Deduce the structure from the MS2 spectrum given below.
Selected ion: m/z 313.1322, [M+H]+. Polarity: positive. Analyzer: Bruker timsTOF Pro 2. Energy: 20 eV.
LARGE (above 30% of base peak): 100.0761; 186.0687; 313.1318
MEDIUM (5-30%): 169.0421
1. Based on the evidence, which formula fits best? C15H21ClN2O3
2. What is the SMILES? COc1ccc(CCNC(=O)C2NCCOC2C)c(Cl)c1
